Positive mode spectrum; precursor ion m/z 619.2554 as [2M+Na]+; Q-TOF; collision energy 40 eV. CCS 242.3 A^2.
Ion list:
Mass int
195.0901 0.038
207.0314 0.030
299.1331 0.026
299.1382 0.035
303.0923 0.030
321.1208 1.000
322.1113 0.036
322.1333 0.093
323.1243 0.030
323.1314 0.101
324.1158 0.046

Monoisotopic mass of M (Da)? 298.1317
Formula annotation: C17H18N2O3
Formula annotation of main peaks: 321.1208 C17H18N2NaO3+
Moieties: ester, amide, methoxy, benzene ring, pyridine
Annotation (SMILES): COC(=O)CCN(C(=O)c1cccnc1)c1ccccc1C
